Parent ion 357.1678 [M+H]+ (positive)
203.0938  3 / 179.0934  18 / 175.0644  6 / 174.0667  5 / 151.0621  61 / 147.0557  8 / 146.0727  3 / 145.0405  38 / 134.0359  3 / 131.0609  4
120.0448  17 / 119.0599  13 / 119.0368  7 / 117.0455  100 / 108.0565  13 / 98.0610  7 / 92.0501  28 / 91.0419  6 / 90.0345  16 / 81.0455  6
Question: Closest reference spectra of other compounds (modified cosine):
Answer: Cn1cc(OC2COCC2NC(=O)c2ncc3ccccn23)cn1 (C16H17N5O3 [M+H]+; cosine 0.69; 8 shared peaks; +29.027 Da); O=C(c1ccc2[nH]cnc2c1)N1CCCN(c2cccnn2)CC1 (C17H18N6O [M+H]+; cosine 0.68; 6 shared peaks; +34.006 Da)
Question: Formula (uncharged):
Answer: C17H20N6O3
Question: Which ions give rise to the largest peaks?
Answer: 179.0934 C8H11N4O+, 151.0621 C6H7N4O+, 145.0405 C8H5N2O+, 119.0599 C7H7N2+, 117.0455 C7H5N2+
Question: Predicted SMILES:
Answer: n1(CC)c(C2CC(OC)CN2C(=O)c2ccc3cncn3c2)n[nH]c1=O
Question: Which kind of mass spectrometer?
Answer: Bruker timsTOF Pro 2
Question: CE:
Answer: 60 eV
Question: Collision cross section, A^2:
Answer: 180.8
